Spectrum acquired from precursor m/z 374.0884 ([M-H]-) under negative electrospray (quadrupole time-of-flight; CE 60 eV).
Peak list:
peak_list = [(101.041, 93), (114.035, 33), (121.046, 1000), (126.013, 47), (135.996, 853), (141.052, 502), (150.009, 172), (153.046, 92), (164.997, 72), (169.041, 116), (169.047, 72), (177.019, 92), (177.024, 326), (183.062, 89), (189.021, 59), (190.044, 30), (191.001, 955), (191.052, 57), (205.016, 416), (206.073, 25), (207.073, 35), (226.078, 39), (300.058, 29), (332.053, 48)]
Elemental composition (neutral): C19H16ClF2N3O
Predicted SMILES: Cc1c(NC(=O)c2ccc(C(C)(F)F)cc2)cnn1-c1ccc(Cl)cc1
